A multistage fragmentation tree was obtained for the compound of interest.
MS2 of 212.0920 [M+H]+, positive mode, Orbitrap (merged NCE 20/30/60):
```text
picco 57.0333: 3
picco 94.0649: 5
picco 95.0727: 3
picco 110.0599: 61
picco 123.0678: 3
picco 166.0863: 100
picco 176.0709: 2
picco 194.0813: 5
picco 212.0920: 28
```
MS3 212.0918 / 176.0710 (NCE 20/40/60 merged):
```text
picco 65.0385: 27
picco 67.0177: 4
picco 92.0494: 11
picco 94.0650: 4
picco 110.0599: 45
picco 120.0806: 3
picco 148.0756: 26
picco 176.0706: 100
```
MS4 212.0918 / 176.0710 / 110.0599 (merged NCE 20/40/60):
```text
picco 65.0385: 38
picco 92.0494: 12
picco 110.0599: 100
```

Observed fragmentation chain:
C10H14NO4+, minus H4O2 gives C10H10NO2+, minus C4H2O gives C6H8NO+
1. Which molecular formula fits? C10H13NO4
2. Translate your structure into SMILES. Cc1ccn(CC(C)(O)C(=O)O)c(=O)c1
